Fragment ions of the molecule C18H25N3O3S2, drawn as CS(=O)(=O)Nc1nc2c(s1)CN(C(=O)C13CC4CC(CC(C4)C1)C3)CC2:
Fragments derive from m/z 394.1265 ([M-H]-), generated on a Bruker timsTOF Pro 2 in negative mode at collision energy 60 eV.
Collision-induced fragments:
m_z=202.9953; intensity=132; label=C6H7N2O2S2-
m_z=178.1235; intensity=83; label=C11H16NO-
m_z=125.0181; intensity=999; label=C5H5N2S-
m_z=124.0098; intensity=39; label=C5H4N2S-
m_z=118.9923; intensity=102
m_z=82.9838; intensity=57; label=C3HNS-
Collision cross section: 201.9
